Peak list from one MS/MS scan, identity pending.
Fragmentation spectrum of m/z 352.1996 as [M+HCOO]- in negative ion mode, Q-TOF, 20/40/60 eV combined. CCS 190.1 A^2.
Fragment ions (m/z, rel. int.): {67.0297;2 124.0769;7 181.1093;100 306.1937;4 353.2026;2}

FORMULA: C15H25N5O2
RDBE: 6
GROUPS: lactam; urea; pyrazole
SMILES: CC(CNC(=O)NC1CC(=O)N(C(C)C)C1)Cn1cccn1
